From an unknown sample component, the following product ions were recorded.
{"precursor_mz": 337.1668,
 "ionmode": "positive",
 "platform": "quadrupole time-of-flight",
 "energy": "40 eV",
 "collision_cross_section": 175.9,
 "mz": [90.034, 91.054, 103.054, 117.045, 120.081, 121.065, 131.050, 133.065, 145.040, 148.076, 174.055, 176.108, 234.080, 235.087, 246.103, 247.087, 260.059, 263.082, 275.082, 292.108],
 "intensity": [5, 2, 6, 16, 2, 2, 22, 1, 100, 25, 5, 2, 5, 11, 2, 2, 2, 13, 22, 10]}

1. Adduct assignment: [M+H]+
2. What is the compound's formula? C19H20N4O2
3. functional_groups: amide, benzene ring, pyrazole
4. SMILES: CN(C)C(=O)c1cccc(CCNC(=O)c2cccc3cn[nH]c23)c1
5. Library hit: N-{2-[3-(dimethylcarbamoyl)phenyl]ethyl}-1H-indazole-7-carboxamide
